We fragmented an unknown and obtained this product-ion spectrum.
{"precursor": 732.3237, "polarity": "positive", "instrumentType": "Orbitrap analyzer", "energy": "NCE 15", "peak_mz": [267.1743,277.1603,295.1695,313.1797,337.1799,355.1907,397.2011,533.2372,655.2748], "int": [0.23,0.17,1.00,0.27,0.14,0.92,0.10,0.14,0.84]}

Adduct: [M+NH4]+
Neutral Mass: 714.2888
Precursor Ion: C37H50NO14+
Fragments: 655.2748 C35H43O12+, 533.2372 C28H37O10+, 397.2011 C24H29O5+
Formula: C37H46O14
Rdbe: 15
Class: Carboxylic acids and derivatives / Hexacarboxylic acids and derivatives
Np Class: Terpenoids; Diterpenoids
Groups: ester, ketone, alcohol, benzene ring
Smiles: CC(=O)OCC(=O)OC1C2C(OC(=O)c3ccccc3)C(C)CC2(O)C(OC(C)=O)C2(C)C3CC(C)(C)C(=O)C3CC1(OC(C)=O)C2OC(C)=O
